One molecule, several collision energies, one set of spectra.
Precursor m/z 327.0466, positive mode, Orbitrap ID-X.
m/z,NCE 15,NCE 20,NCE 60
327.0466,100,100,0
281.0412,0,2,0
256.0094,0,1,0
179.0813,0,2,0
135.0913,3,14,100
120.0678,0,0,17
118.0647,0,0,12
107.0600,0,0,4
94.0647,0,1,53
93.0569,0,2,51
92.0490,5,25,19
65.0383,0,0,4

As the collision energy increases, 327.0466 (C13H15N2O4S2+) gives way to 135.0913 (C8H11N2+) as the dominant ion.
{"adduct": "[M+H]+", "fragments": "135.0913 C8H11N2+; 120.0678 C7H8N2+; 118.0647 C8H8N+; 94.0647 C6H8N+; 93.0569 C6H7N+; 92.0490 C6H6N+", "formula": "C13H14N2O4S2", "smiles": "CC(C(=O)O)N(Cc1cccnc1)S(=O)(=O)c1ccsc1"}
